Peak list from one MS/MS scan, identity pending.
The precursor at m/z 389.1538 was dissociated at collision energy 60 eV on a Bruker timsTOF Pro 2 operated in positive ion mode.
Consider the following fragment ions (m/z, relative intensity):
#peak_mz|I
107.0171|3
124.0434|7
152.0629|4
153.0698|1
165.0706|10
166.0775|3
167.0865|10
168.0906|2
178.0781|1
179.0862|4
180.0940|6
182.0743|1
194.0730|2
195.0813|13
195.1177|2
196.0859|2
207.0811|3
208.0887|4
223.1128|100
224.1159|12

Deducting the [M+H]+ adduct from the precursor gives 389.1538 - 1.0073 = 388.1465 Da.
Taking C20H24N2O4S from the 125 candidates at 10 ppm (+2.2 ppm error, RDBE 10).
Fragments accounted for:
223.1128 C16H15O+, loss of C4H10N2O3S
208.0887 C15H12O+, loss of C5H13N2O3S
195.0813 C14H11O+, loss of C6H14N2O3S
180.0940 C14H12+, loss of C6H13N2O4S
179.0862 C14H11+, loss of C6H14N2O4S
167.0865 C13H11+, loss of C7H14N2O4S
165.0706 C13H9+, loss of C7H16N2O4S
152.0629 C12H8+, loss of C8H17N2O4S
124.0434 C3H10NO2S+, loss of C17H15NO2
Observed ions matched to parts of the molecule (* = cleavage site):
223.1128 *Cc1ccc(-c2ccc3c(c2)CC(C)O3)cc1
208.0887 *c1ccc(-c2ccc3c(c2)CC(C)O3)cc1
195.0813 *c1ccc(-c2ccc3c(c2)CC(*)O3)cc1
124.0434 *NCCS(C)(=O)=O
Answer: C20H24N2O4S, CC1Cc2cc(-c3ccc(CNC(=O)NCCS(C)(=O)=O)cc3)ccc2O1
